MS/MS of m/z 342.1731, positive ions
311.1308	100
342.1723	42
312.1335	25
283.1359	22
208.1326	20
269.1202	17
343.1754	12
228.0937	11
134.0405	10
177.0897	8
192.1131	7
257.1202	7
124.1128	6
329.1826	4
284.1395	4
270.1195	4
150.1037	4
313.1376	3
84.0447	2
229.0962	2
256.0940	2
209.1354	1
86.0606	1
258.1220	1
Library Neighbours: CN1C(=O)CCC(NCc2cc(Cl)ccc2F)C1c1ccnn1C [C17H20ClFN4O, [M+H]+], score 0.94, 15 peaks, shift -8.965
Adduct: [M+H]+
Formula: C18H20FN5O
Fragments: 311.1308 C17H16FN4O+, 283.1359 C16H16FN4+, 208.1326 C10H16N4O+
Neutral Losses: CH5N (methylamine) to 311.1308
Smiles: CN1C(=O)CCC(NCc2ccc(C#N)cc2F)C1c1ccnn1C
Instrument: Bruker timsTOF Pro 2
Collision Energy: 20 eV
Ccs: 185.2
